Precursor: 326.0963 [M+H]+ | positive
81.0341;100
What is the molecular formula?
C17H15N3O2S
Structure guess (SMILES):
N#CCCCSc1nc2ccccc2c(=O)n1Cc1ccco1
Which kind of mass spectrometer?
Bruker timsTOF Pro 2
CE:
60 eV
CCS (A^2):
169.1
